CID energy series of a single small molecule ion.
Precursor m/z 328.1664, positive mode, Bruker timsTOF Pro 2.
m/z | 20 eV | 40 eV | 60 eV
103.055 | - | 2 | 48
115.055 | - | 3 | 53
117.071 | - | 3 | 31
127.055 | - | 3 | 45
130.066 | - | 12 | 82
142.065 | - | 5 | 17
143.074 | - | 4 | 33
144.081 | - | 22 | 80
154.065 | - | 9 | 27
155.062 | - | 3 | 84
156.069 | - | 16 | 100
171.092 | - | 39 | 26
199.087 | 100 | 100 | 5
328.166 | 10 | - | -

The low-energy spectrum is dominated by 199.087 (C12H11N2O+), the high-energy spectrum by 156.069 (C10H8N2+).
1. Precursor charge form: [M+H]+
2. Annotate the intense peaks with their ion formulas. 199.087 C12H11N2O+; 171.092 C11H11N2+; 156.069 C10H8N2+; 155.062 C10H7N2+; 154.065 C11H8N+; 144.081 C10H10N+; 143.074 C10H9N+; 142.065 C10H8N+
3. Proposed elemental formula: C18H21N3O3
4. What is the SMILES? Cc1ccc(C(=O)NC2CCC(C(=O)O)C2)cc1-c1cnn(C)c1
